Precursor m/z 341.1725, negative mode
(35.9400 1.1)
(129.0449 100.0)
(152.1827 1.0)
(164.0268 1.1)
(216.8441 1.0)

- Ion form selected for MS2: [M-H]-
- Which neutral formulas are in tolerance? C17H22N6O2 (-1.9 ppm), C16H29ClF2O3 (+7.2 ppm), C9H27ClN10S (-9.2 ppm), C20H26N2OS (+9.3 ppm); 43 CHNOPSFCl formulas within 10 ppm
- Chemical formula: C17H22N6O2
- Precursor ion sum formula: C17H21N6O2-
- Elucidated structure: CC(=O)N1CCN(C(=O)Cc2ccc(-n3cnnn3)cc2)C(C)(C)C1
- Which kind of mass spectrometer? Bruker timsTOF Pro 2
- Energy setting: 60 eV
- CCS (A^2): 190.7
